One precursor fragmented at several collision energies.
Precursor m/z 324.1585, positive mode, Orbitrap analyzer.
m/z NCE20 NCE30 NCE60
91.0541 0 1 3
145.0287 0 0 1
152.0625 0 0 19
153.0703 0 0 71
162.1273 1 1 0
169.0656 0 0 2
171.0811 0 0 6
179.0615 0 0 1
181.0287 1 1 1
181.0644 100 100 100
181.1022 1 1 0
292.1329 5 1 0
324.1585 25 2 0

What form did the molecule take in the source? [M+H]+. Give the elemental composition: C20H21NO3. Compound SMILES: COC(=O)C1CCCN(C(=O)c2ccc(-c3ccccc3)cc2)C1.
